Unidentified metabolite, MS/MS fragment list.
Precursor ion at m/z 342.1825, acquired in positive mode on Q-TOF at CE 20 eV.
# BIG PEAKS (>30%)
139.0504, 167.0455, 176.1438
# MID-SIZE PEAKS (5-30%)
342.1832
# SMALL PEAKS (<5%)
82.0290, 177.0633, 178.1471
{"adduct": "[M+H]+", "formula": "C19H23N3O3", "smiles": "Cn1c(=O)ccn(CC(=O)N2CCCCC2Cc2ccccc2)c1=O", "name": "1-[2-(2-benzylpiperidin-1-yl)-2-oxoethyl]-3-methyl-1,2,3,4-tetrahydropyrimidine-2,4-dione"}
